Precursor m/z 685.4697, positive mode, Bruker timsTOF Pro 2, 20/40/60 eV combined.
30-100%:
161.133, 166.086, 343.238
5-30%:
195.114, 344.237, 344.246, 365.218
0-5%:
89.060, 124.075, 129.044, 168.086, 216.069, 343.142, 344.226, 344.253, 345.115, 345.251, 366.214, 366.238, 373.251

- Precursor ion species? [2M+H]+
- Suggest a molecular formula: C21H30N2O2
- Connectivity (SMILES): Cc1noc(C)c1C(C)CC(=O)NCc1c(C)c(C)c(C)c(C)c1C
